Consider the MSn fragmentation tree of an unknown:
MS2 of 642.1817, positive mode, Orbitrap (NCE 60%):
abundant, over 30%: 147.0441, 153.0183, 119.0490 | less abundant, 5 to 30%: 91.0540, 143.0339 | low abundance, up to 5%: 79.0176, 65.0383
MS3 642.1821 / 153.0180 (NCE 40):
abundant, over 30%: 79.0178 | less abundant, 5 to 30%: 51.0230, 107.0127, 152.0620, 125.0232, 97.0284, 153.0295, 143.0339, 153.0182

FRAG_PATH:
C31H32NO14+, minus C24H27NO10 gives C7H5O4+
{"adduct": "[M+NH4]+", "formula": "C31H28O14", "smiles": "C(=CC(=O)OC1C(OC(=O)c2cc(O)c(O)c(O)c2)OC(COC(=O)C=Cc2ccc(O)cc2)C(O)C1O)c1ccc(O)cc1"}
